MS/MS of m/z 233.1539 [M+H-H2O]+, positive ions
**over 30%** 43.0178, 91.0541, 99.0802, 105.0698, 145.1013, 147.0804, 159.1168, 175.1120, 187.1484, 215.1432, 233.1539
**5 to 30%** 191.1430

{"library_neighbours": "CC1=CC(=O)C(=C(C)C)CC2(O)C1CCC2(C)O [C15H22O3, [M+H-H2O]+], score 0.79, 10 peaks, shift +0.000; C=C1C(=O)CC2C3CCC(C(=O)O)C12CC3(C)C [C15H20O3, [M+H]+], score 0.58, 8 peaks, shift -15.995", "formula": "C15H22O3", "precursor_ion": "C15H21O2+", "fragments": "175.1120 C12H15O+; 159.1168 C12H15+; 43.0178 C2H3O+", "class": "Prenol lipids / Sesquiterpenoids", "np_class": "Terpenoids / Sesquiterpenoids / Guaiane sesquiterpenoids", "smiles": "C1(C)(O)CCC2(O)C(C)=CC(=O)C(=C(C)C)CC12", "name": "Aerugidiol", "reported_from": "Curcuma zedoaria, Curcuma heyneana, Curcuma aeruginosa", "instrument": "Orbitrap ID-X, MSn scans merged into one pseudo-MS2", "collision_energy": "stepped or merged NCE 20/30/40/60"}
